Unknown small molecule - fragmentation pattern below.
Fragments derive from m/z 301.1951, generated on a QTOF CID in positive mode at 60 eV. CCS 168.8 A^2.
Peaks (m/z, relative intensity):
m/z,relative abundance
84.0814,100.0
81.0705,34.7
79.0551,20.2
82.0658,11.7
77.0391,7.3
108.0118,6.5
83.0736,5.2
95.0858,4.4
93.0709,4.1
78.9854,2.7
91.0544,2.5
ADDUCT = [M+H]+
FORMULA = C15H28N2O2S
SMILES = CC1=CCCC(C)C1CNC1CCN(S(C)(=O)=O)CC1
